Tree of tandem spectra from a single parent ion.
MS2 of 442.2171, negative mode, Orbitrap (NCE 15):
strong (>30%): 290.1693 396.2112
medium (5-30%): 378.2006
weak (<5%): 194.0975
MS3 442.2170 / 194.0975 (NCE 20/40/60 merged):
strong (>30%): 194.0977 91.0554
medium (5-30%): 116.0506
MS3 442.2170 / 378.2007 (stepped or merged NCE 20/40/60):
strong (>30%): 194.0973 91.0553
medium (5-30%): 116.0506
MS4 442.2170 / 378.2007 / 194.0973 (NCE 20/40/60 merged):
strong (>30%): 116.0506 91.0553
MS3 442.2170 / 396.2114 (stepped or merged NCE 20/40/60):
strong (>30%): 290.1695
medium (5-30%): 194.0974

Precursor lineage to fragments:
C24H32N3O3S-, minus C10H20N2O3S gives C14H12N-
C24H32N3O3S-, minus CH4O3 gives C23H28N3S-, minus C9H16N2S gives C14H12N-
C24H32N3O3S-, minus CH2O2 gives C23H30N3OS-
- Ion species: [M+HCOO]-
- Formula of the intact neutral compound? C23H31N3OS
- Tentative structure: CN(C)C1CCCCC1NC(=S)NC(c1ccccc1)C(O)c1ccccc1
